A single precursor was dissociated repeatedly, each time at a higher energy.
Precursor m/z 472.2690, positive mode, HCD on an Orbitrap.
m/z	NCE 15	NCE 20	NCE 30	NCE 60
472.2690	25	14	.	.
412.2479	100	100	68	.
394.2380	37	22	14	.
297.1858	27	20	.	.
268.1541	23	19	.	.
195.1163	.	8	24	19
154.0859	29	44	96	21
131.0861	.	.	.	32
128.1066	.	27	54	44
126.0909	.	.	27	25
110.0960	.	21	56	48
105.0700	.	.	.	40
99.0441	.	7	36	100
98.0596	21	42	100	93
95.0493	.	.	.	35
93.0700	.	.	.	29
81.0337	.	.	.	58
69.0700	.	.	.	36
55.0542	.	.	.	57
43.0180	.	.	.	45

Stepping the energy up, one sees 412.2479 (C25H34NO4+) lose its lead to 99.0441 (C5H7O2+).
ADDUCT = [M+H-2H2O]+
FRAGMENTS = 412.2479 C25H34NO4+, 394.2380 C25H32NO3+, 297.1858 C20H25O2+, 268.1541 C14H22NO4+, 195.1163 C15H15+, 154.0859 C8H12NO2+, 131.0861 C10H11+, 128.1066 C7H14NO+
FORMULA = C27H41NO8
CLASS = Fatty Acyls
SMILES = C(=O)(C=CC(C)OC(C)=O)NC1CC(C)C(CC=C(C)C=CC2OC(C)(O)CC3(CO3)C2O)OC1C
